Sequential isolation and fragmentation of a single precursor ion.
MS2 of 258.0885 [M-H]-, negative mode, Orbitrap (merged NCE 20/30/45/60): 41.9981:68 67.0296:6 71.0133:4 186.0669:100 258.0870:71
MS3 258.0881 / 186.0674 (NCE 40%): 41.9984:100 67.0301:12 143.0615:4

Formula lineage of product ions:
C13H12N3O3-, minus C3H4O2 gives C10H8N3O-
Chemical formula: C13H13N3O3. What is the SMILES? O=C(O)CCNC(=O)c1cccc(-n2ccnc2)c1.
